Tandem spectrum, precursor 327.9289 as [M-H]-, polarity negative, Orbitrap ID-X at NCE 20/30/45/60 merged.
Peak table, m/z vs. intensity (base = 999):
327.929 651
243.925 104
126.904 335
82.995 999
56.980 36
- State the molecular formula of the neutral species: C11H8INOS
- What's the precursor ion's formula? C11H7INOS-
- Motif-indicating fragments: 126.904 = iodide
- Functional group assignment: amide; benzene ring; thiophene
- Inferred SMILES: O=C(Nc1ccc(I)cc1)c1cccs1
